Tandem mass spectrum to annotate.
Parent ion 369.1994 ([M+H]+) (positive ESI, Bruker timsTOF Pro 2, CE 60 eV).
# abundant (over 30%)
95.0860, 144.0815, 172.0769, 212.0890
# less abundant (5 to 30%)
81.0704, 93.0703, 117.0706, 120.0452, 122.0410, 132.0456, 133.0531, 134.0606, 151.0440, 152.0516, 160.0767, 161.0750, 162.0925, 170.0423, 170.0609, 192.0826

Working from [M+H]+: M = 369.1994 - 1.0073 = 368.1921 Da.
There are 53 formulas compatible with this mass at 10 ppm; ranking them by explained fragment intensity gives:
C19H26F2N2O3 +2.6 ppm, 100%
C19H29FN2O2S -3.4 ppm, 100%
C15H25FN8S +3.9 ppm, 100%
C22H25FN2O2 +5.8 ppm, 98%
The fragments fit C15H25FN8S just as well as C19H26F2N2O3, but the true formula is C19H26F2N2O3 (+2.6 ppm, RDBE 7).
Fragments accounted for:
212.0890 C11H12F2NO+, loss of C8H15NO2
170.0423 C8H6F2NO+, loss of C11H21NO2
134.0606 C8H8NO+, loss of C11H19F2NO2
95.0860 C7H11+, loss of C12H16F2N2O3
93.0703 C7H9+, loss of C12H18F2N2O3
81.0704 C6H9+, loss of C13H18F2N2O3
Here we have N-{1-[2-(difluoromethoxy)phenyl]pyrrolidin-3-yl}-2-(1-hydroxycyclohexyl)acetamide, C19H26F2N2O3, whose SMILES is O=C(CC1(O)CCCCC1)NC1CCN(c2ccccc2OC(F)F)C1.
